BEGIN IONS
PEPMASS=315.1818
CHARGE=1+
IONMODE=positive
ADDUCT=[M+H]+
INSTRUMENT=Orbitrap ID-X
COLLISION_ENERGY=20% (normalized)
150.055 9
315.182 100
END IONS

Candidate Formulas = C17H22N4O2 (+0.8 ppm), C17H30OS2 (+2.3 ppm), C15H27N2O3P (-4.5 ppm), C12H22F4N4O (+4.9 ppm); 14 CHNOPSFCl formulas within 5 ppm
Formula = C17H22N4O2
Fragments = 150.055 C8H8NO2+
Smiles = c1(C(=O)N2CCC(Cc3cnn(C)c3)C2)cc(CC)[nH]c(=O)c1
